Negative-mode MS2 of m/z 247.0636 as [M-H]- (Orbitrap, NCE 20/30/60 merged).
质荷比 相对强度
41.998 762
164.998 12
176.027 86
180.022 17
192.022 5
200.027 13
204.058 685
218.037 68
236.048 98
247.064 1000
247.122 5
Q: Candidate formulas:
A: C11H17FOS2 (+1.6 ppm), C13H13ClN2O (-3.1 ppm), C8H10F2N4O3 (-4.9 ppm); 12 CHNOPSFCl formulas within 5 ppm
Q: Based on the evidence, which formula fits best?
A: C13H13ClN2O
Q: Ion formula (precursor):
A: C13H12ClN2O-
Q: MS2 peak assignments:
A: 218.037 C12H9ClNO-, 204.058 C12H11ClN-, 176.027 C10H7ClN-, 41.998 CNO-
Q: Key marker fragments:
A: 41.998 = cyanate
Q: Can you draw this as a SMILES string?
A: NC(=O)C1CCCc2c1[nH]c1ccc(Cl)cc21
